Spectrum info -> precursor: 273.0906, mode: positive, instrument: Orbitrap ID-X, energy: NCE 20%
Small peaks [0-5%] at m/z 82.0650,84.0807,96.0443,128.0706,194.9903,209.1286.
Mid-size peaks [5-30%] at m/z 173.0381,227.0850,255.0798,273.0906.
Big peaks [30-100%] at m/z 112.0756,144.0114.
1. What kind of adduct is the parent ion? [M+H]+
2. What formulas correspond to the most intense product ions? 255.0798 C11H15N2O3S+; 227.0850 C10H15N2O2S+; 173.0381 C6H9N2O2S+; 144.0114 C5H6NO2S+; 128.0706 C6H10NO2+; 112.0756 C6H10NO+; 96.0443 C5H6NO+; 82.0650 C5H8N+
3. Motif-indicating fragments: 84.0807 = tetrahydropyridinium (piperidine type)
4. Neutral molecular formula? C11H16N2O4S
5. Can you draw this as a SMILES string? Cn1ccc(S(=O)(=O)N2CCC(C(=O)O)CC2)c1
